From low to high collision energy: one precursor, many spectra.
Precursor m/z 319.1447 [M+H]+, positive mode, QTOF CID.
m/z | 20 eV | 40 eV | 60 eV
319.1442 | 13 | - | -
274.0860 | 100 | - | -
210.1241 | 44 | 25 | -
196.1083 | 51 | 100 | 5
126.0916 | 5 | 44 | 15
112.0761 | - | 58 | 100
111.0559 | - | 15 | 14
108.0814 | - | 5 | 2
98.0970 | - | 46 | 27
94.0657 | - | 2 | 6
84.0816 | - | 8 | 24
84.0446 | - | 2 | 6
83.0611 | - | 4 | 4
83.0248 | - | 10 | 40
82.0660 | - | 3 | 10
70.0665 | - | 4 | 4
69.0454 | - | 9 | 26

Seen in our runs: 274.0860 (C10H16N3O4S+) tops the low-energy scan, 112.0761 (C6H10NO+) tops the high-energy scan.
{"fragments": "274.0860 C10H16N3O4S+, 210.1241 C10H16N3O2+, 196.1083 C9H14N3O2+, 126.0916 C7H12NO+, 112.0761 C6H10NO+, 111.0559 C5H7N2O+, 98.0970 C6H12N+, 84.0816 C5H10N+", "formula": "C12H22N4O4S", "smiles": "Cc1noc(C2CN(CCS(=O)(=O)N(C)C)CC(C)O2)n1"}
